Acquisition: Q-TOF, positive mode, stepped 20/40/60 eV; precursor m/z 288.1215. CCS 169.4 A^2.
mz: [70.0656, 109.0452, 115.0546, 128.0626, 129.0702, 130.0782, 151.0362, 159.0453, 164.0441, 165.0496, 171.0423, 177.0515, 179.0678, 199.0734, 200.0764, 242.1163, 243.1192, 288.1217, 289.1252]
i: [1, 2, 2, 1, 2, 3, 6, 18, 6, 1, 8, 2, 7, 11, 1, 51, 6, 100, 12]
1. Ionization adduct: [M+H]+
2. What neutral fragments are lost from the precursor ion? CH2O2 (formic acid (or H2O + CO)) to 242.1163
3. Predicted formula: C14H16F3NO2
4. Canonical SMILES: O=C(O)CN1CCC(c2ccc(C(F)(F)F)cc2)CC1
